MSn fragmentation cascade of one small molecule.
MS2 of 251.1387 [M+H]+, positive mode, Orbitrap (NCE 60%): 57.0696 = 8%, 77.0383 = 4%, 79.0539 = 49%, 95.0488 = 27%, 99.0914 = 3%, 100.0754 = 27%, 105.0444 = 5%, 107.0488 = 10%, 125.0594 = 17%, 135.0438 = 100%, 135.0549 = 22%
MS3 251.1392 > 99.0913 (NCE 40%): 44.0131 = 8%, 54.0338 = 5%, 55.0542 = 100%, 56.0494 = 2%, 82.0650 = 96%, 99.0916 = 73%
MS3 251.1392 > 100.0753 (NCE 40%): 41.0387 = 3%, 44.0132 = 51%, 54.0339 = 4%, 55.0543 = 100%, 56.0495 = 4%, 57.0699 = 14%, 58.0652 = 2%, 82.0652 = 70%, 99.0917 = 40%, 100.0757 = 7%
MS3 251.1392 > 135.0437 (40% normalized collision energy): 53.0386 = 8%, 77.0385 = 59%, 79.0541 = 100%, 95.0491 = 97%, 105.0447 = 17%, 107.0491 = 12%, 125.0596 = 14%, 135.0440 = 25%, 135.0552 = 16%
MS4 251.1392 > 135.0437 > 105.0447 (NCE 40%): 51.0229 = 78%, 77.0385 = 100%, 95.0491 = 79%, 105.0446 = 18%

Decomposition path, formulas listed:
C13H19N2O3+ -(C8H8O3)-> C5H11N2+
C13H19N2O3+ -(C8H9NO2)-> C5H10NO+
C13H19N2O3+ -(C5H12N2O)-> C8H7O2+
State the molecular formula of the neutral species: C13H18N2O3
Any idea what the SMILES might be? Cc1cc(C(=O)NCCCCC(N)=O)ccc1O
